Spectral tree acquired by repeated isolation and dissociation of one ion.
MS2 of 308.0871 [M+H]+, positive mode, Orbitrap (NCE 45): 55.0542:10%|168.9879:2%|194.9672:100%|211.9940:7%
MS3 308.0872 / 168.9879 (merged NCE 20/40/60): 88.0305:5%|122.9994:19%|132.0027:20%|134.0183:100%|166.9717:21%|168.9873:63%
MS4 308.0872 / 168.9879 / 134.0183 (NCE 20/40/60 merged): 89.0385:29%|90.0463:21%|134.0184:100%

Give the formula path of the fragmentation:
C16H19ClNOS+, minus C8H13NO gives C8H6ClS+, minus Cl gives C8H6S+
What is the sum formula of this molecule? C16H18ClNOS. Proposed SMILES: CC1CCCC(C)N1C(=O)c1sc2ccccc2c1Cl.
